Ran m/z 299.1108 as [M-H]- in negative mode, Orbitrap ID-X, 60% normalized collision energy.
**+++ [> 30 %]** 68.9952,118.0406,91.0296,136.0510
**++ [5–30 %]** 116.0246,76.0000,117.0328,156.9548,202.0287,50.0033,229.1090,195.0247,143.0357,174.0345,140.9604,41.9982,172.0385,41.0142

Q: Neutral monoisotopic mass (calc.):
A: 300.1198
Q: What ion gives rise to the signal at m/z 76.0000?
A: C2F2N-
Q: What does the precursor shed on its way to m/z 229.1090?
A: CHF3
Q: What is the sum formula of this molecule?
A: C13H15F3N4O
Q: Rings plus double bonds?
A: 7
Q: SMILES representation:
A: CC(C)(C)C(NC(=O)c1ccnc2[nH]ncc12)C(F)(F)F
